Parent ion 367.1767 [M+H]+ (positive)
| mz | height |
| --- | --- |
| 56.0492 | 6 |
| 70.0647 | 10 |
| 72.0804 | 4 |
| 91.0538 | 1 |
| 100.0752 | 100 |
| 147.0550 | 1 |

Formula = C20H22N4O3
Groups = tertiary amine, urea, benzene ring, morpholine
Smiles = O=C(NCc1ccccc1)Nc1ccc2onc(CN3CCOCC3)c2c1
Instrument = Orbitrap ID-X
Collision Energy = 60% (normalized)
